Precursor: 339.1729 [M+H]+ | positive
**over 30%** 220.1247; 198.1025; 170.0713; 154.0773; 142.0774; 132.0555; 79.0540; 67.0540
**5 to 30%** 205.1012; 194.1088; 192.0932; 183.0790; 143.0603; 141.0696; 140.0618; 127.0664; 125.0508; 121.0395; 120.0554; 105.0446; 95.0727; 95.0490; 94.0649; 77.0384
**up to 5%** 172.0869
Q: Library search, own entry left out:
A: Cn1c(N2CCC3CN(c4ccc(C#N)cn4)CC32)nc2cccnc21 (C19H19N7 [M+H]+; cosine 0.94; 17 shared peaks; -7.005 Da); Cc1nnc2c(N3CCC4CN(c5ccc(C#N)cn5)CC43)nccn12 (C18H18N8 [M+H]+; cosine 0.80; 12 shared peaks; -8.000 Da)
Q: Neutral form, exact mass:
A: 338.1655
Q: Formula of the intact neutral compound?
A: C18H19FN6
Q: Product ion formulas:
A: 220.1247 C12H15FN3+; 198.1025 C12H12N3+; 170.0713 C10H8N3+; 154.0773 C7H9FN3+; 79.0540 C6H7+
Q: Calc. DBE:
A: 12
Q: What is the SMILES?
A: CCc1ncnc(N2CCC3CN(c4ccc(C#N)cn4)CC32)c1F
Q: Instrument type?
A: Orbitrap ID-X
Q: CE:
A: 60% (normalized)
